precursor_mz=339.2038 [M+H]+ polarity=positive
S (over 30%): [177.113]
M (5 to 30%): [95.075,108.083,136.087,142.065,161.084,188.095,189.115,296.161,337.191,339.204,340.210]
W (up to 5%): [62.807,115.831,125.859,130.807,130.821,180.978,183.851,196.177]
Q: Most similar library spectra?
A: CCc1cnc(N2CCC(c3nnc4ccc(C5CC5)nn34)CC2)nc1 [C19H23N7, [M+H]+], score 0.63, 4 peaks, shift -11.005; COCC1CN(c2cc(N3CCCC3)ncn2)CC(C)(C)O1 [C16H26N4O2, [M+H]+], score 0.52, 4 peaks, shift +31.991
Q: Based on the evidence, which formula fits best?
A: C17H22N8
Q: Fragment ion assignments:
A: 188.095 C9H10N5+; 177.113 C9H13N4+; 161.084 C8H9N4+; 136.087 C7H10N3+; 95.075 C6H9N+
Q: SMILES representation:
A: Cc1nnc(C2CN(C)CC23CN(c2nnc(C)c(C)c2C#N)C3)[nH]1
Q: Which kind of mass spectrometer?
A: Bruker timsTOF Pro 2
Q: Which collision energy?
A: 20 eV
Q: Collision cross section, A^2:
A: 256.9
